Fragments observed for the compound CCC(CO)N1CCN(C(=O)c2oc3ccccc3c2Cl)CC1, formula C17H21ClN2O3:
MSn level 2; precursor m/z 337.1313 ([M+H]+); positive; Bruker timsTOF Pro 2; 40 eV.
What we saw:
up to 5%: 265.0744 [C13H14ClN2O2+]. 5 to 30%: 123.0000 [C7H4Cl+]; 222.0321 [C11H9ClNO2+]; 248.0475 [C13H11ClNO2+]. over 30%: 178.9897 [C9H4ClO2+].
